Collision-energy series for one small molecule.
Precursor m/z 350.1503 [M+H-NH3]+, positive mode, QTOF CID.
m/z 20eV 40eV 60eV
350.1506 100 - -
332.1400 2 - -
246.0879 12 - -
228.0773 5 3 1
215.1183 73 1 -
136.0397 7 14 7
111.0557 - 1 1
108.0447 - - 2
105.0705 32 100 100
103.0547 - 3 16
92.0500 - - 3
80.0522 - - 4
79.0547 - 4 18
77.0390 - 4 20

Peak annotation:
246.0879 C12H12N3O3+, 136.0397 C7H6NO2+, 79.0547 C6H7+, 77.0390 C6H5+
Neutral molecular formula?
C20H22N4O3
SMILES:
O=C(NC1CN(C(=O)Nc2ccnc(OCc3ccccc3)c2)C1)C1CC1
